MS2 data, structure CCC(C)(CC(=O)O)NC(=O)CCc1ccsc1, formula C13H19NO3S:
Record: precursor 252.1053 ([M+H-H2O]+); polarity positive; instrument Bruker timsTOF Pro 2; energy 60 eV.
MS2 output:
72.0813 / 33.2
77.0361 / 5.9
97.0109 / 100.0
97.0640 / 21.7
99.0088 / 3.3
111.0263 / 10.4
128.0637 / 5.1
140.0173 / 3.3
Ion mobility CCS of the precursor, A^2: 151.2
